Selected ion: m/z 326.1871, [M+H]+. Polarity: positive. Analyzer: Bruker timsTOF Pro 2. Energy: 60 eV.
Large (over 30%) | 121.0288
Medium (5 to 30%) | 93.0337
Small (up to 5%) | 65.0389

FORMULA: C19H23N3O2
SMILES: O=C(c1ccc(OCC2CC2)cc1)N1CCCC(n2ccnc2)C1
